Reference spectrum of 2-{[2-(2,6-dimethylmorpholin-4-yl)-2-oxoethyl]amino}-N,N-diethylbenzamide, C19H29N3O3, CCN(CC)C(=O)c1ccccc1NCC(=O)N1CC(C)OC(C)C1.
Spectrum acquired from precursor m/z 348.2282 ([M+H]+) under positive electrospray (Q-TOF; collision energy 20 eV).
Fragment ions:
strong (>30%): 247.145 [C14H19N2O2+] 275.140 [C15H19N2O3+]
medium (5-30%): 134.061 [C8H8NO+] 348.229 [C19H30N3O3+]
weak (<5%): 132.045 [C8H6NO+] 205.134 [C12H17N2O+]
